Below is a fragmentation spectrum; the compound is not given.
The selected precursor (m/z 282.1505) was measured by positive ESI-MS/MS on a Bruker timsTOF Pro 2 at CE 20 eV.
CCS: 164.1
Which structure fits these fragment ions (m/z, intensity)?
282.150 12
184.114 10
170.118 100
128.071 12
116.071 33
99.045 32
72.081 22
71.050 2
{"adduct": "[M+H]+", "precursor_ion": "C15H21FNO3+", "formula": "C15H20FNO3", "groups": "amide, benzene ring, aryl fluoride", "smiles": "C(=O)(NCC(CC)Oc1ccccc1F)C1CCOC1"}
